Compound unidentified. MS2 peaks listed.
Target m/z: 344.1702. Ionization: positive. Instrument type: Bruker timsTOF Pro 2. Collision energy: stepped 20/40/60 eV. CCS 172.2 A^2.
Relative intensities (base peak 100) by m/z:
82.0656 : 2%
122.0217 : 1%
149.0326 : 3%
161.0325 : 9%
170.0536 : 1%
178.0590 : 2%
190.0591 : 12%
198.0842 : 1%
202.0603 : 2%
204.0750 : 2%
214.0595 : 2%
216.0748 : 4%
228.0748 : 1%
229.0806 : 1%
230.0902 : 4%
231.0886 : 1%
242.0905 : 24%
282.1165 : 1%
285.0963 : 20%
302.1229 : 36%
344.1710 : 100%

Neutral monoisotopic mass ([M+H]+): 344.1702 - 1.0073 = 343.1629 Da
Of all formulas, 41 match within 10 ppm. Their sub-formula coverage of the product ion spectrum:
C10H26FN7OS2 +1.4 ppm, 97%
C15H20F3N5O +2.7 ppm, 99%
C13H25N7S2 +4.8 ppm, 98%
Second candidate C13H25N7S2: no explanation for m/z 282.1165. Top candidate C15H20F3N5O: C12H14F2N5O+.
best_formula=C15H20F3N5O ppm_error=+2.7 rdbe=7
Diagnostic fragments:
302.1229 C12H15F3N5O+, loss of propene (C3H6)
285.0963 C12H12F3N4O+, loss of C3H9N
242.0905 C11H11F3N3+, loss of C4H10N2O
230.0902 C10H11F3N3+, loss of C5H10N2O
216.0748 C9H9F3N3+, loss of C6H12N2O
190.0591 C7H7F3N3+, loss of C8H14N2O
161.0325 C6H4F3N2+, loss of C9H17N3O
149.0326 C5H4F3N2+, loss of C10H17N3O
Fragment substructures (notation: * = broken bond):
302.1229 *N1C(=O)NC2CN(c3cc(C(F)(F)F)nc(C)n3)CCC21
285.0963 *C(=O)NC1CN(c2cc(C(F)(F)F)nc(C)n2)CCC1*
242.0905 *C1CCN(c2cc(C(F)(F)F)nc(C)n2)CC1*
216.0748 *CCN(C*)c1cc(C(F)(F)F)nc(C)n1
Final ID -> Cc1nc(N2CCC3C(C2)NC(=O)N3C(C)C)cc(C(F)(F)F)n1 | C15H20F3N5O
